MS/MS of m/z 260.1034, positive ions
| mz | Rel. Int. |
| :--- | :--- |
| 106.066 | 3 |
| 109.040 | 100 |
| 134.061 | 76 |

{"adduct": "[M+H]+", "candidate_formulas": "C6H19ClN5O2P (-1.4 ppm), C13H13N3O3 (+1.7 ppm), C7H15F2N3O5 (-7.2 ppm); 21 CHNOPSFCl formulas within 10 ppm", "formula": "C13H13N3O3", "precursor_ion": "C13H14N3O3+", "fragments": "134.061 C8H8NO+, 109.040 C5H5N2O+", "rdbe": "9", "smiles": "C(=O)(O)c1ccc(NC(=O)c2cc(C)[nH]n2)cc1C", "instrument": "Bruker timsTOF Pro 2", "collision_energy": "20 eV", "ccs": "161.7"}
